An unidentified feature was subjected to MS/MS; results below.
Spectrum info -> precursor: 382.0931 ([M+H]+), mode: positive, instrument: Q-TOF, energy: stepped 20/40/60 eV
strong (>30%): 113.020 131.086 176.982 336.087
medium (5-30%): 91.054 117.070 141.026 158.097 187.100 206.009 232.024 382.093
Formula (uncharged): C18H17F2NO4S. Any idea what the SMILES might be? OC(=O)C1(c2ccccc2)CCN(S(=O)(=O)c2ccc(F)c(F)c2)CC1.
